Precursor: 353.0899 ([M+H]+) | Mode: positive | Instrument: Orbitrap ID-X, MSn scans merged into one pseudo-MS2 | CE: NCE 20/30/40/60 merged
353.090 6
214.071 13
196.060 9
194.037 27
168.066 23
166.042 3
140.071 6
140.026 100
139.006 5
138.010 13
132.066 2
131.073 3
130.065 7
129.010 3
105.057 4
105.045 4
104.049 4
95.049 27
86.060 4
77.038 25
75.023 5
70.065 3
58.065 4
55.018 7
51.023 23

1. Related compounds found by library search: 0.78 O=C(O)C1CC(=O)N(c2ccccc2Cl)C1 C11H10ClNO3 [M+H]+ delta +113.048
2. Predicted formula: C16H17ClN2O5
3. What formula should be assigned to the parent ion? C16H18ClN2O5+
4. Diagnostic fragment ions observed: 77.038 = phenyl
5. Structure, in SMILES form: O=C(NC1(C(=O)O)CCOC1)C1CC(=O)N(c2ccccc2Cl)C1
